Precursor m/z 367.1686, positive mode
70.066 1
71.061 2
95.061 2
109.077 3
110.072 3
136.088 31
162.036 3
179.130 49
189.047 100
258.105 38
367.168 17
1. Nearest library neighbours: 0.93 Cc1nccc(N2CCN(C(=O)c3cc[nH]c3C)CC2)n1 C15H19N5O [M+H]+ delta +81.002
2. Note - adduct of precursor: [M+H]+
3. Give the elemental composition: C19H19FN6O
4. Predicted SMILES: Cc1nccc(N2CCN(C(=O)c3c[nH]nc3-c3ccccc3F)CC2)n1
5. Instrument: Bruker timsTOF Pro 2
6. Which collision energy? 40 eV
7. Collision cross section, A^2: 185.7
